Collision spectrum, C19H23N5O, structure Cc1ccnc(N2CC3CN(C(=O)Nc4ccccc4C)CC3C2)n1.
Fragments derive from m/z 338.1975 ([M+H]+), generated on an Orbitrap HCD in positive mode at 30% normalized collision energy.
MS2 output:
Small [0-5%]: [72.0439 [C3H6NO+] / 160.0868 [C9H10N3+] / 203.1286 [C11H15N4+] / 338.1985 [C19H24N5O+]]
Medium [5-30%]: [136.0866 [C7H10N3+] / 172.0867 [C10H10N3+] / 173.0379 / 205.1445 [C11H17N4+]]
Large [30-100%]: [231.1241 [C12H15N4O+]]
